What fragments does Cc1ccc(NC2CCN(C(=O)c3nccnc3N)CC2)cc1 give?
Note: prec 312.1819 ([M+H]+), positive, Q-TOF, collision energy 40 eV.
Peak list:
94.0404 / 100 = C4H4N3+
122.0355 / 50 = C5H4N3O+
84.0813 / 10 = C5H10N+
205.1093 / 9 = C10H13N4O+
151.0619 / 7 = C6H7N4O+
211.0983 / 4
112.0514 / 3
CCS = 174.1
